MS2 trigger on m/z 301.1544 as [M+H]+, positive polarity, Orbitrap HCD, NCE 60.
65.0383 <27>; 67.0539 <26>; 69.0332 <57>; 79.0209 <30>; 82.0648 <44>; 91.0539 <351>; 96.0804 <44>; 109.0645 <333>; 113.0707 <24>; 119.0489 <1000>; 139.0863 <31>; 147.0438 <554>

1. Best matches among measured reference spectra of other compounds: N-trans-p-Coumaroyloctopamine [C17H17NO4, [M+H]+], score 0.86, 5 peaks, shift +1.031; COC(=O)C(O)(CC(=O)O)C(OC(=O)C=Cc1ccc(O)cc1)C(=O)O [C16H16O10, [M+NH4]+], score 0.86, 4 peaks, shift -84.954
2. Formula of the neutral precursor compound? C17H20N2O3
3. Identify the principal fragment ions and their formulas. 147.0438 C9H7O2+; 139.0863 C7H11N2O+; 119.0489 C8H7O+; 109.0645 C7H9O+; 96.0804 C6H10N+; 91.0539 C7H7+; 82.0648 C5H8N+; 69.0332 C4H5O+
4. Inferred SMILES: O=C1CC2(CCN(C(=O)c3ccc4c(c3)COC4)CC2)CN1
